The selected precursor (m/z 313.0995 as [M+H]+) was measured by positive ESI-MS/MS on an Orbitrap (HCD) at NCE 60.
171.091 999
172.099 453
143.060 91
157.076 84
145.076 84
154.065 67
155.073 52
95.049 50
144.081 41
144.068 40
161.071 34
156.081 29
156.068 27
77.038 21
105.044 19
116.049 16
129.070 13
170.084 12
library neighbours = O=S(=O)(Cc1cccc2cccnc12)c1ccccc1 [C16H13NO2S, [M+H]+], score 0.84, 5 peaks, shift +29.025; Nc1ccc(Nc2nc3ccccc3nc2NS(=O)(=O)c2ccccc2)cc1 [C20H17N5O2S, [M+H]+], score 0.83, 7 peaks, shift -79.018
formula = C17H16N2O2S
fragments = 172.099 C11H12N2+; 171.091 C11H11N2+; 157.076 C10H9N2+; 145.076 C9H9N2+; 143.060 C9H7N2+
diagnostic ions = 77.038 = phenyl
name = 4-(phenylsulfonyl)-1,2,3,4-tetrahydrocyclopenta[b]indol-8-amine
smiles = c12c(c3c(N)cccc3n1S(=O)(=O)c1ccccc1)CCC2
